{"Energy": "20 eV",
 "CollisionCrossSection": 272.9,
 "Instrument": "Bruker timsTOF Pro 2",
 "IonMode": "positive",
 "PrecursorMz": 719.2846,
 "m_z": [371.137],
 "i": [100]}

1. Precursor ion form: [2M+Na]+
2. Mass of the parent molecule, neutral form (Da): 348.1474
3. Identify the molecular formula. C21H20N2O3
4. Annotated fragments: 371.137 C21H20N2NaO3+
